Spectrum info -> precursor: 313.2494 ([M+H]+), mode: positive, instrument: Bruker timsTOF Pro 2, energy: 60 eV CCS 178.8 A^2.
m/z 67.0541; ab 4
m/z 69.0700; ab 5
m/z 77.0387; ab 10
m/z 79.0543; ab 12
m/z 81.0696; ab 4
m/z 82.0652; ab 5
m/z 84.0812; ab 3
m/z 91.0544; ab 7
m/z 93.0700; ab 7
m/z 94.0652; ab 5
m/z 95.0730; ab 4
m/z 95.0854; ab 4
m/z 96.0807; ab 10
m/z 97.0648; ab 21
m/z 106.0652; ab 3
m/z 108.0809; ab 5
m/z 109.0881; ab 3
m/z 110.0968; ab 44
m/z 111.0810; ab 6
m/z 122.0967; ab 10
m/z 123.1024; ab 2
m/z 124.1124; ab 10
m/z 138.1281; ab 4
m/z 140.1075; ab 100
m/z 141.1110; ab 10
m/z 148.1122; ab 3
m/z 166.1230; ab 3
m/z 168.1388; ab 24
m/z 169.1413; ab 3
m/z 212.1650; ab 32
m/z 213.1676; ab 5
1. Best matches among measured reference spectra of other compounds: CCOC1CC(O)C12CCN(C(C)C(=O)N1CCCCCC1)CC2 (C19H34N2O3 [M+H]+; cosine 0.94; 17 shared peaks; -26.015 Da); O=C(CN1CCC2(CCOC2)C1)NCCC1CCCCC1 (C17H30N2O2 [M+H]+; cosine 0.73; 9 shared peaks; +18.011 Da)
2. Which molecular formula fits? C17H32N2O3
3. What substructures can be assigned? amide, alcohol, tertiary amine, piperidine
4. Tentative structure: CCOC1CC(O)C12CCN(C(C)C(=O)N(C)C(C)C)CC2
